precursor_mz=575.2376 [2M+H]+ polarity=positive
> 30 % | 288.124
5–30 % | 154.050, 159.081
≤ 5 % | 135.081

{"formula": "C16H17NO4", "fragments": "288.124 C16H18NO4+, 159.081 C11H11O+, 154.050 C7H8NO3+", "rdbe": "9", "smiles": "COc1cccc(C2CC(O)CN2C(=O)c2ccco2)c1", "instrument": "Bruker timsTOF Pro 2", "collision_energy": "40 eV", "ccs": "229.1"}
